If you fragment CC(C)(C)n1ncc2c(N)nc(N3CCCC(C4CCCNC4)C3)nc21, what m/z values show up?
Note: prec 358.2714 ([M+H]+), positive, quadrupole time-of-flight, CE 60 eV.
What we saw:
high (> 30 %): 134.0469 [C5H4N5+]; 151.0732; 152.1442 [C10H18N+]; 163.0733 [C6H7N6+]; 177.0894 [C7H9N6+]; 189.0886 [C8H9N6+] | mid (5–30 %): 81.0709 [C6H9+]; 121.0521; 150.1287 [C10H16N+]; 203.1045 [C9H11N6+]; 217.1206 [C10H13N6+]; 302.2096 [C15H24N7+]
